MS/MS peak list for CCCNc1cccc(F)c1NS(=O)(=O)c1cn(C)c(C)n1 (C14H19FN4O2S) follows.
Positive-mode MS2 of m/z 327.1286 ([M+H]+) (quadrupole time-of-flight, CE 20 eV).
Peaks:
peak_list = [(139.0673, 127), (143.0277, 25), (161.0387, 43), (167.0988, 910), (168.1065, 999), (327.1294, 175)]
Collision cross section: 171.6
